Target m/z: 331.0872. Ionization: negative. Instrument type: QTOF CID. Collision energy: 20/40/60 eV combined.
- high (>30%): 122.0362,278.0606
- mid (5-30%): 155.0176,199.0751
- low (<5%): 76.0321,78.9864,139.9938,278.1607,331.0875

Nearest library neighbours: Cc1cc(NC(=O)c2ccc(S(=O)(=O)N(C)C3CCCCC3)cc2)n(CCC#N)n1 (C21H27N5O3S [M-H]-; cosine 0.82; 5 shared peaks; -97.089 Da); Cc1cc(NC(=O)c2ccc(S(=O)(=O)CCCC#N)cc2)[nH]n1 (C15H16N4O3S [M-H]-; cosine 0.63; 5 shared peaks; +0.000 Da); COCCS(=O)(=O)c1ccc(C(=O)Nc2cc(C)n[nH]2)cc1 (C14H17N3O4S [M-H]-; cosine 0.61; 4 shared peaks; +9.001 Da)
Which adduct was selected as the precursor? [M-H]-
Which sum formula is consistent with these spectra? C15H16N4O3S
Annotated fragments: 278.0606 C12H12N3O3S-; 155.0176 C7H7O2S-; 122.0362 C5H4N3O-; 78.9864 CH3O2S-
SMILES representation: Cc1cc(NC(=O)c2ccc(S(C)(=O)=O)cc2)n(CCC#N)n1
